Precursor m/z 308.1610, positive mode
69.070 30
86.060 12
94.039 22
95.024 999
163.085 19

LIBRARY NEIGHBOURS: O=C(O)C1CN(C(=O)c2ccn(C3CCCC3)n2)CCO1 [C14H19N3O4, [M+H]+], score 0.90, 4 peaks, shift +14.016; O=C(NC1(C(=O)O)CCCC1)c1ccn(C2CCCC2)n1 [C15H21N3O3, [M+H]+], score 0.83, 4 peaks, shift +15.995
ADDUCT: [M+H]+
FORMULA: C15H21N3O4
SMILES: O=C(O)CC1COCCN1C(=O)c1ccn(C2CCCC2)n1
INSTRUMENT: Bruker timsTOF Pro 2
COLLISION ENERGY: 60 eV
CCS: 172.6
